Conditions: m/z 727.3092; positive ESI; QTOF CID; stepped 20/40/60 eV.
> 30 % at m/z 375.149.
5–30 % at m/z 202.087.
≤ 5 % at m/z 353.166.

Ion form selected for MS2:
[2M+Na]+
Exact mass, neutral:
352.1587
What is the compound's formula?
C21H21FN2O2
Assigned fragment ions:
202.087 C12H12NO2+
Substructures:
amide, benzene ring, aryl fluoride
Proposed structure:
CN(C(=O)C1CC1)c1ccccc1C(=O)NC1CC1c1ccc(F)cc1
So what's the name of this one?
N-[2-(4-fluorophenyl)cyclopropyl]-2-(N-methylcyclopropaneamido)benzamide
